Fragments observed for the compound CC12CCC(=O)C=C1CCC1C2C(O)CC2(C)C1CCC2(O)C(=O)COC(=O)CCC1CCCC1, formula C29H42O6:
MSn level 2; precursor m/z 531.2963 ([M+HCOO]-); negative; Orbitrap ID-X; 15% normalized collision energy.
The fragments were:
dominant:
141.0916 [C8H13O2-]
intermediate:
44.9977 [CHO2-]	485.2906 [C29H41O6-]
minor:
331.1890 [C20H27O4-]	455.2779 [C28H39O5-]	531.2961
